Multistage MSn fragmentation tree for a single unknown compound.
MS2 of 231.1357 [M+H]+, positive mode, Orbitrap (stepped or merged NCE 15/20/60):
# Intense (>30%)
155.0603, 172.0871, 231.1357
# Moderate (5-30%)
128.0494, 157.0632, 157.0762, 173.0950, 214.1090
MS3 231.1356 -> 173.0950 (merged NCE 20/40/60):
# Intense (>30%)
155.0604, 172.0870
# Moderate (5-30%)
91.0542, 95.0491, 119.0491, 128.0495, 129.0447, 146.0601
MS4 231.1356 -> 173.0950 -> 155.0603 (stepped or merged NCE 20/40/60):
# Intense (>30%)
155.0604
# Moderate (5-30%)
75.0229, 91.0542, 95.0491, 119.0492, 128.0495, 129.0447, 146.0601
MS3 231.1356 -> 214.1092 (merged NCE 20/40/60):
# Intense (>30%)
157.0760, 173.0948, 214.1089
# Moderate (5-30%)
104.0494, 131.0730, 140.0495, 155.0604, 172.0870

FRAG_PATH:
C11H15N6+ -(CH4N3)-> C10H11N3+ -(H4N)-> C10H7N2+
C11H15N6+ -(H3N)-> C11H12N5+
Question: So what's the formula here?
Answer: C11H14N6
Question: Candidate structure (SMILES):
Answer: N=C(N)c1cccc2c1CCC2=NN=C(N)N
Question: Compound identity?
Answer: Sardomozide
